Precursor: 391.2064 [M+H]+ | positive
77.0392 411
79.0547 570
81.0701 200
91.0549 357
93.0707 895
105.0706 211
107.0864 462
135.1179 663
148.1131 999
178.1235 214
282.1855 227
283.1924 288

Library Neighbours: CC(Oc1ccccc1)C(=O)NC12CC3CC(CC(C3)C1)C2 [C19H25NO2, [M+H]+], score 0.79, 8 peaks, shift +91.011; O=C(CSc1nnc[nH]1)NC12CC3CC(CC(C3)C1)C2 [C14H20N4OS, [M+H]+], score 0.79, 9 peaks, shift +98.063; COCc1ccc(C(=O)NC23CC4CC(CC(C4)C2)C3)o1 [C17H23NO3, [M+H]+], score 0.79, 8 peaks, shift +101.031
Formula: C21H30N2O3S
Fragments: 283.1924 C19H25NO+; 148.1131 C10H14N+; 135.1179 C10H15+; 107.0864 C8H11+; 93.0707 C7H9+; 91.0549 C7H7+; 79.0547 C6H7+; 77.0392 C6H5+
Diagnostic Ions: 91.0549 = benzyl/tropylium; 77.0392 = phenyl
Smiles: C12CC3CC(CC(C3)CN1C(=O)C(C)c1ccc(S(=O)(=O)N(C)C)cc1)C2
Name: 4-(1-{4-azatricyclo[4.3.1.1,3,8]undecan-4-yl}-1-oxopropan-2-yl)-N,N-dimethylbenzene-1-sulfonamide
Instrument: Bruker timsTOF Pro 2
Collision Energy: 60 eV
Ccs: 200.4
